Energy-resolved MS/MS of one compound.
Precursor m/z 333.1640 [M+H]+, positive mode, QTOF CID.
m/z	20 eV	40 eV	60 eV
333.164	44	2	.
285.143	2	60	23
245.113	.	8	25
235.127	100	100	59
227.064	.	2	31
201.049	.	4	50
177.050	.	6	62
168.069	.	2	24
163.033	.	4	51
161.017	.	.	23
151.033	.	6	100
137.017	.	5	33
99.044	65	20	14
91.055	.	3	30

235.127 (C13H19N2S+) is most intense at low collision energy but is overtaken by 151.033 (C7H7N2S+) at high collision energy.
{"fragments": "285.143 C17H21N2S+; 245.113 C14H17N2S+; 235.127 C13H19N2S+; 227.064 C13H11N2S+; 201.049 C11H9N2S+; 177.050 C9H9N2S+; 163.033 C8H7N2S+; 161.017 C8H5N2S+", "formula": "C18H24N2O2S", "smiles": "CC(C)(C)C1CCc2c(sc(NC(=O)C3CCOC3)c2C#N)C1"}
